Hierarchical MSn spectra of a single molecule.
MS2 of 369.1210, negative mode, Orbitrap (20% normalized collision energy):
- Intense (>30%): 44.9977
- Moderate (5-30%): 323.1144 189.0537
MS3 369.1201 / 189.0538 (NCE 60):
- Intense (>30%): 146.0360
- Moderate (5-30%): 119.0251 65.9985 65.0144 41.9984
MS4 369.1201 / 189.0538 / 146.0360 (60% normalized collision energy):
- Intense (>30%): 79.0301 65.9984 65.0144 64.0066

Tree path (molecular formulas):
C18H17N4O5-, minus C9H10NO3 gives C9H7N3O2-, minus C2H3O gives C7H4N3O-
1. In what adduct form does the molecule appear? [M+HCOO]-
2. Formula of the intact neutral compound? C17H16N4O3
3. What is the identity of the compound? N-[(4-carbamoylphenyl)methyl]-3-(furan-3-yl)-1-methyl-1H-pyrazole-4-carboxamide
4. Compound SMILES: Cn1cc(C(=O)NCc2ccc(C(N)=O)cc2)c(-c2ccoc2)n1
